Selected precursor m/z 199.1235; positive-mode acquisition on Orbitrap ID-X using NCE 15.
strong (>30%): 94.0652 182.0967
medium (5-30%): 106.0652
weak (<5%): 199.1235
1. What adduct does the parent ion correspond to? [M+H]+
2. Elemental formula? C13H14N2
3. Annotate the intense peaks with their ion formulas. 182.0967 C13H12N+; 106.0652 C7H8N+; 94.0652 C6H8N+
4. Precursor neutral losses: H3N (ammonia) to 182.0967
5. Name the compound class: Amines
6. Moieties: primary amine, benzene ring, pyridine
7. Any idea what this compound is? Lanicemine
8. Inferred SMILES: C(c1ccccn1)C(N)c1ccccc1
